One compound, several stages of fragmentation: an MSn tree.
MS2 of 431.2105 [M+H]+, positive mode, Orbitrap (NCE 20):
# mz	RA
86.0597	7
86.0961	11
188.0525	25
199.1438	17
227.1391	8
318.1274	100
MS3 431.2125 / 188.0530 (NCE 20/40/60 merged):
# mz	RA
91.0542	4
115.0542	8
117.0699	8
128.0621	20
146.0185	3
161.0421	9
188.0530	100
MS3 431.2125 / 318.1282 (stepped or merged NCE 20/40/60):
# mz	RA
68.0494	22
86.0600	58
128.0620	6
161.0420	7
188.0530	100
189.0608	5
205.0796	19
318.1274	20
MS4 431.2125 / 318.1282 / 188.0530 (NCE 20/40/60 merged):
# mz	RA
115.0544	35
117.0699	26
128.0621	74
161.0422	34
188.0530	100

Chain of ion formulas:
C22H31N4O3S+, minus C11H21N3O3 gives C11H10NS+
C22H31N4O3S+, minus C6H11NO gives C16H20N3O2S+, minus C5H10N2O2 gives C11H10NS+
FORMULA	C22H30N4O3S
SMILES	Cc1ncsc1-c1ccc(CNC(=O)C2CC(O)CN2C(=O)C(N)C(C)(C)C)cc1
